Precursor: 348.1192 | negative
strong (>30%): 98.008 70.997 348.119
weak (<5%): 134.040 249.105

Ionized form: [M-H]-
Candidate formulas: C9H22ClF2N7OS (+0.5 ppm), C17H20FN3O2S (+1.3 ppm), C14H16FN7O3 (-9.7 ppm); 76 CHNOPSFCl formulas within 10 ppm
Formula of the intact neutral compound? C17H20FN3O2S
Precursor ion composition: C17H19FN3O2S-
Propose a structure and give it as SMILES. Cc1ncsc1C(=O)NCC(c1ccc(F)cc1)N1CCOCC1
Instrument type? Bruker timsTOF Pro 2
CE: 20/40/60 eV combined
CCS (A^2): 183.5
